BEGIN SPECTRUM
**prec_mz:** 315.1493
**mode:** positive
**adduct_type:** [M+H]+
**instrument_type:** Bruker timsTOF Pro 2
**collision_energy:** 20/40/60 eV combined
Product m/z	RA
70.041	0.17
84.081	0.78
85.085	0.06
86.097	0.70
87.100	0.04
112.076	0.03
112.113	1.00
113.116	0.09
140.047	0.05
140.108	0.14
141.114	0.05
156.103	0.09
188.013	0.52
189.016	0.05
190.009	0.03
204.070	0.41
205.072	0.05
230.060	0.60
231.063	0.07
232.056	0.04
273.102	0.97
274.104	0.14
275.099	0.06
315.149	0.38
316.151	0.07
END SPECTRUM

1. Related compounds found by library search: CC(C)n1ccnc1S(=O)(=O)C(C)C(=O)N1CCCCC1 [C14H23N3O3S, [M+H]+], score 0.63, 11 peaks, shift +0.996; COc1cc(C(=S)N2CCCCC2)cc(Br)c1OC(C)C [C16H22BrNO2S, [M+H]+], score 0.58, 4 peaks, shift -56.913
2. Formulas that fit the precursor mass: C13H22N4O3S (+2.4 ppm), C10H21ClF2N6O (-4.2 ppm), C11H19FN8S (-5.5 ppm); 39 CHNOPSFCl formulas within 10 ppm
3. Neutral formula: C13H22N4O3S
4. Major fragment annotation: 273.102 C10H17N4O3S+, 112.113 C7H14N+, 84.081 C5H10N+
5. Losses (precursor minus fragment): C3H6 (propene) to 273.102
6. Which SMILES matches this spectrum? CC(C)n1cnnc1S(=O)(=O)C(C)C(=O)N1CCCCC1
